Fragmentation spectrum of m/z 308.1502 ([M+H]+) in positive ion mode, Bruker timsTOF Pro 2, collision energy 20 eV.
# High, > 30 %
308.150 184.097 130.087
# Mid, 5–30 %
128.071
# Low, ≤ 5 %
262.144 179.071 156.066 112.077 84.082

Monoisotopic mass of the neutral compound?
307.1420
Possible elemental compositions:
C17H17N5O (-1.3 ppm), C16H21NO5 (+3.1 ppm), C13H25NO5S (-7.9 ppm), C11H19F2N5O3 (-8.7 ppm); 23 CHNOPSFCl formulas within 10 ppm
What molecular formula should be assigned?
C16H21NO5
Best-matching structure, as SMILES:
COc1ccccc1OCCC(=O)N1CCC(C)(C(=O)O)C1
